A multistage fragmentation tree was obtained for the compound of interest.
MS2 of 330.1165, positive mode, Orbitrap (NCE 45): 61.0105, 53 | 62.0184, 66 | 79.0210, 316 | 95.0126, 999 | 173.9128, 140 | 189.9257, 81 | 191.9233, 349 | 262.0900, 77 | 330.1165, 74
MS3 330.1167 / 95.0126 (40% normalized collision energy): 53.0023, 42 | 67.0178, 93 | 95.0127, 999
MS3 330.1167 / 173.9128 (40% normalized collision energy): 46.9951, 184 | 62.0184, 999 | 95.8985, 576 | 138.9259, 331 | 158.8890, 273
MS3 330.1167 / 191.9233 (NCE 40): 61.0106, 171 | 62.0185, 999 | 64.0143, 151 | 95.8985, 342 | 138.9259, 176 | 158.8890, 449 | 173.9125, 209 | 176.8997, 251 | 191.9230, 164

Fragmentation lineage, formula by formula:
C18H20NO3S+, minus C13H17NOS gives C5H3O2+
- which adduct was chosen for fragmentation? [M+H-H2O]+
- what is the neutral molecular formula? C18H21NO4S
- Top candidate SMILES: CC(C)(C)C1CCc2c(sc(NC(=O)c3ccco3)c2C(=O)O)C1
- Name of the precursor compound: CaCCinh-A01
